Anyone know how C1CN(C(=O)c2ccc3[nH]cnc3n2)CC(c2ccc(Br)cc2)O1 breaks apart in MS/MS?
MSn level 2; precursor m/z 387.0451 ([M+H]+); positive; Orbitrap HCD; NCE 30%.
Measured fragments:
{"masses": [116.062,128.062,130.065,136.051,145.051,145.089,164.046,189.077,190.061,218.080,224.007,316.009,369.034], "heights": [2,3,6,21,3,16,79,100,2,8,26,2,2]}
